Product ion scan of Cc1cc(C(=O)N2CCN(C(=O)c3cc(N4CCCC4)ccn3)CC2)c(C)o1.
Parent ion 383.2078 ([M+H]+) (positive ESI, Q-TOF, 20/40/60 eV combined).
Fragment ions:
MAJOR, 30-100%	123.0445 [C7H7O2+], 383.2085 [C21H27N4O3+]
MODERATE, 5-30%	81.0334 [C5H5O+], 147.0921 [C9H11N2+]
MINOR, 0-5%	218.1292 [C12H16N3O+], 261.1711 [C14H21N4O+]
CCS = 196.1
